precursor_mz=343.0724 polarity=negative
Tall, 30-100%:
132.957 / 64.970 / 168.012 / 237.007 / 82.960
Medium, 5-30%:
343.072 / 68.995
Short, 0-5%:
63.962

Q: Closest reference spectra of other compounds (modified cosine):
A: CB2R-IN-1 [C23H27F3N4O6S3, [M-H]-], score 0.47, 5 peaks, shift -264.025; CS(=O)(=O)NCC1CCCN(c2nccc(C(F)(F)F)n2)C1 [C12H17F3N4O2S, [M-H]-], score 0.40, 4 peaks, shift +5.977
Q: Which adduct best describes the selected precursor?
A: [M-H]-
Q: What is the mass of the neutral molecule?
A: 344.0806
Q: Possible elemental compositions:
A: C17H16ClF3O2 (+1.7 ppm), C15H15F3N2O2S (-2.8 ppm), C7H17ClF4N6OS (-3.6 ppm), C23H11F3 (-4.7 ppm), C8H15F3N8S2 (-4.8 ppm); 58 CHNOPSFCl formulas within 5 ppm
Q: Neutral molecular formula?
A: C15H15F3N2O2S
Q: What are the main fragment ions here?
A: 68.995 CF3-; 64.970 HO2S-; 63.962 O2S-
Q: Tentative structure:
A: NC(c1ccccc1)C(NS(=O)(=O)C(F)(F)F)c1ccccc1
Q: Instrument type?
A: Orbitrap ID-X
Q: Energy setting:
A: merged NCE 20/30/60
